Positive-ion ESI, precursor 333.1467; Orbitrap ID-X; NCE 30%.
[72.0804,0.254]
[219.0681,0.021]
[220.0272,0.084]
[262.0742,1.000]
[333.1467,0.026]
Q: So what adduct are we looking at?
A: [M+H]+
Q: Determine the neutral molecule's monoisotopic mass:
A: 332.1404
Q: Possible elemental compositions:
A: C15H17FN6O2 (-0.8 ppm), C10H18ClFN10 (+1.7 ppm), C13H27F2O3PS (+2.3 ppm), C17H21ClN4O (-2.9 ppm); 31 CHNOPSFCl formulas within 5 ppm
Q: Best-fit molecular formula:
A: C17H21ClN4O
Q: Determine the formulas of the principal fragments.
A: 262.0742 C13H13ClN3O+; 220.0272 C10H7ClN3O+; 72.0804 C4H10N+
Q: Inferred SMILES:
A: CC1CN(C(=O)Nc2cnn(-c3ccccc3Cl)c2C(C)C)C1
